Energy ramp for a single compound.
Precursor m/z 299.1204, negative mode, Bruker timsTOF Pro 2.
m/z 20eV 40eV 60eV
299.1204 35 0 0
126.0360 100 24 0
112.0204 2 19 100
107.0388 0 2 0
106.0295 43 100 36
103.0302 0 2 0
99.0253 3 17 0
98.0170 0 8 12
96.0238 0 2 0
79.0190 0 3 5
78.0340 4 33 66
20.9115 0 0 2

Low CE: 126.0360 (C6H5FNO-) most intense. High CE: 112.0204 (C5H3FNO-) most intense.
How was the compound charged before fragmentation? [M-H]-. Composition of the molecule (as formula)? C17H17FN2O2. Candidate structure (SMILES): O=C(Cn1cc(F)ccc1=O)NC(c1ccccc1)C1CC1.
